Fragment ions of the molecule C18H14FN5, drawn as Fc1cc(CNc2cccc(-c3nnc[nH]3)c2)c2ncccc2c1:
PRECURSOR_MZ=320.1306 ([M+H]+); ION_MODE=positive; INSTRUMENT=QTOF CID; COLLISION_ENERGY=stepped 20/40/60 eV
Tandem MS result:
**Moderate (5 to 30%)** 159.048 [C10H6FN+], 140.050 [C10H6N+], 134.042, 133.045
**Intense (over 30%)** 320.131 [C18H15FN5+], 160.056 [C10H7FN+]
CCS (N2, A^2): 173.7
